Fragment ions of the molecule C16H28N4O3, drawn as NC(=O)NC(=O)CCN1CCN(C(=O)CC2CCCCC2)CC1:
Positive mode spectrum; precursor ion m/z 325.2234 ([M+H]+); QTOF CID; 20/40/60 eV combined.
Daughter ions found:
Abundant, above 30% of base peak: [308.1972 [C16H26N3O3+] 184.1085 [C8H14N3O2+] 99.0921 [C5H11N2+]]
Less abundant, 5-30%: [223.1809 [C13H23N2O+] 97.1014 [C7H13+]]
Low abundance, below 5%: [325.2228 [C16H29N4O3+] 282.2176 [C15H28N3O2+] 125.0966 [C8H13O+] 84.0685 [C4H8N2+] 70.0654 [C4H8N+]]
Collision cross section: 190.4
